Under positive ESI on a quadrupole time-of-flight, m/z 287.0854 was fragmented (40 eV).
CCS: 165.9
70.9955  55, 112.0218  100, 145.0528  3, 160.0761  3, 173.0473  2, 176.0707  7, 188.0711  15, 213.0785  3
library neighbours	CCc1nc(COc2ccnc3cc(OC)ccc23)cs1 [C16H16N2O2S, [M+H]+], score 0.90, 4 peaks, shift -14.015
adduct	[M+H]+
neutral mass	286.0776
formula	C15H14N2O2S
precursor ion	C15H15N2O2S+
fragments	188.0711 C11H10NO2+; 176.0707 C10H10NO2+; 112.0218 C5H6NS+
smiles	COc1ccc2c(OCc3csc(C)n3)ccnc2c1
